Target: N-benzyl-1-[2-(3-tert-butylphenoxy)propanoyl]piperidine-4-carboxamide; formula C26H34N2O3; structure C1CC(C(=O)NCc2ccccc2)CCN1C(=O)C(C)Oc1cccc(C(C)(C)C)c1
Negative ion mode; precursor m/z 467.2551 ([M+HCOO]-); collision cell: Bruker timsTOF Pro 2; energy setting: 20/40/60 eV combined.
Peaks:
148.1129:27[C10H14N-] 149.0964:28[C10H13O-] 200.1080:12[C13H14NO-] 220.1329:5[C13H18NO2-] 349.2249:4 349.2364:2 421.2502:100[C26H33N2O3-]
